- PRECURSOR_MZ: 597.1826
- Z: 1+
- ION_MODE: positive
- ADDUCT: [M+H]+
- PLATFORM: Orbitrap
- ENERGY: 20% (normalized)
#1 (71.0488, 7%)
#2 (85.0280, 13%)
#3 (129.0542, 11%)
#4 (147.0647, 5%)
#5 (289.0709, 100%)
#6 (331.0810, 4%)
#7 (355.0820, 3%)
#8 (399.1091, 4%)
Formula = C27H32O15
Class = Phenylpropanoids and polyketides > Flavonoids
Smiles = CC1OC(OC2C(Oc3cc(O)c4c(c3)OC(c3ccc(O)c(O)c3)CC4=O)OC(CO)C(O)C2O)C(O)C(O)C1O
Name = Neoeriocitrin
